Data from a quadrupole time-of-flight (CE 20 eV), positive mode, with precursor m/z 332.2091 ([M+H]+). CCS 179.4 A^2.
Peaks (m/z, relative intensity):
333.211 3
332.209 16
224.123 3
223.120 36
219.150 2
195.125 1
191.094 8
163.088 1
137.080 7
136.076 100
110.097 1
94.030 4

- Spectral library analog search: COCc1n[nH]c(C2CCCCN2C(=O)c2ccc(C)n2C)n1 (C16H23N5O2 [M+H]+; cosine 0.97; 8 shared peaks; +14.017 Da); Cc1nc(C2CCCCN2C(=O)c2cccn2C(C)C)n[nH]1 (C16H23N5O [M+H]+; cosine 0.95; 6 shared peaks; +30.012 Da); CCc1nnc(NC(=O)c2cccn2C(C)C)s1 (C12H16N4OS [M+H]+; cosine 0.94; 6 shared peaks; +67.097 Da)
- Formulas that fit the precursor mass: C14H26FN5O3 (-0.4 ppm), C15H30N3O3P (-2.0 ppm), C9H27ClFN9O (+2.1 ppm), C17H25N5O2 (+3.0 ppm); 16 CHNOPSFCl formulas within 10 ppm
- Which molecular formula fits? C17H25N5O2
- For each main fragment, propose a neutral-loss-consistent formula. 223.120 C10H15N4O2+; 191.094 C9H11N4O+; 136.076 C8H10NO+; 94.030 C5H4NO+
- Note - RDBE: 8
- What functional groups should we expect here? amide; methoxy; piperidine
- Structure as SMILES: COCc1n[nH]c(C2CCCCN2C(=O)c2cccn2C(C)C)n1
